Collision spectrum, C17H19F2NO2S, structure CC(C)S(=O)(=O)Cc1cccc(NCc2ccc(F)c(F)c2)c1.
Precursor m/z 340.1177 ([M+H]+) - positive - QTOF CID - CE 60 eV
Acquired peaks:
120.0824 95
127.0358 252 C7H5F2+
165.0706 340
175.0546 285
183.0604 66 C13H8F+
194.0520 86 C14H7F+
195.0608 340 C14H8F+
196.0683 176 C14H9F+
198.0716 65 C13H9FN+
201.0514 525 C13H7F2+
211.0789 370 C11H15O2S+
212.0875 194 C14H11FN+
213.0516 95 C14H7F2+
214.0598 999 C14H8F2+
215.0703 98
216.0619 473 C13H8F2N+
217.0601 77
217.0700 161
229.0689 143
230.0781 102 C14H10F2N+
